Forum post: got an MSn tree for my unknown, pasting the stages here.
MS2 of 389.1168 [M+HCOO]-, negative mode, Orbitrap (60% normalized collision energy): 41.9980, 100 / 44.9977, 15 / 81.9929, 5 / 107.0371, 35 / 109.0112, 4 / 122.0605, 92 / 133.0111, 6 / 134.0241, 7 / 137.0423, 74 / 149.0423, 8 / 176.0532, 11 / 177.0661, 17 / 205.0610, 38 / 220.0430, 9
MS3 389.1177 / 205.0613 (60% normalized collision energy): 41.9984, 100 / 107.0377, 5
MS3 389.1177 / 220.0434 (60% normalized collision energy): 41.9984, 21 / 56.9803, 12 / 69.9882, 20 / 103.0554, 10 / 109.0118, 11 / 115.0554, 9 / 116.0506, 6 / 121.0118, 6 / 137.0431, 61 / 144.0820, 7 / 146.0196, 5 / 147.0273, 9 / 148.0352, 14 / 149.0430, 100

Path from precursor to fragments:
C19H21N2O5S-, minus C9H12O2S gives C10H9N2O3-
C19H21N2O5S-, minus C8H11NO3 gives C11H10NO2S-
Q: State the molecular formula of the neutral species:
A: C18H20N2O3S
Q: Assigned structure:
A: c1(OC)cccc(NC(=O)CNC(=O)c2cc3c(s2)CCCC3)c1
